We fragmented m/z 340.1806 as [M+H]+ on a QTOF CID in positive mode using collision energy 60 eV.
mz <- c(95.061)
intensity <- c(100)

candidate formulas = C15H25N5O2S (+1.3 ppm), C12H24ClF2N7 (-4.9 ppm), C14H29NO6S (+5.2 ppm); 31 CHNOPSFCl formulas within 10 ppm
formula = C15H25N5O2S
precursor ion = C15H26N5O2S+
smiles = Cn1nccc1CN1CCN(S(=O)(=O)N2CC3CCC2C3)CC1
